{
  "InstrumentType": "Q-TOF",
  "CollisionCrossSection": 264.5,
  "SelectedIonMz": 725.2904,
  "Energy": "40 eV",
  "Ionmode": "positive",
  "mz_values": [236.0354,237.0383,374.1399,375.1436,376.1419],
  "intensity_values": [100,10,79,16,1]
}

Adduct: [2M+Na]+
Formula: C18H25NO4S
Precursor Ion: C36H50N2NaO8S2+
Fragments: 374.1399 C18H25NNaO4S+; 236.0354 C9H11NNaO3S+
Smiles: COCc1ccccc1S(=O)(=O)N1CC2(CCOCC2)C1C1CC1
